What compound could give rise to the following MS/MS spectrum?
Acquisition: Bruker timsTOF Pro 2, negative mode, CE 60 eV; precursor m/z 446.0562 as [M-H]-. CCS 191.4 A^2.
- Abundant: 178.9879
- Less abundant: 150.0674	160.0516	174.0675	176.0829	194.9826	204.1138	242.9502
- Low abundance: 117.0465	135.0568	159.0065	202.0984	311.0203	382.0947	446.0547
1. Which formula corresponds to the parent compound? C18H17ClF3N3O3S
2. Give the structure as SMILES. NC(=O)c1ccc(N2CCCC2)c(NS(=O)(=O)c2ccc(Cl)c(C(F)(F)F)c2)c1
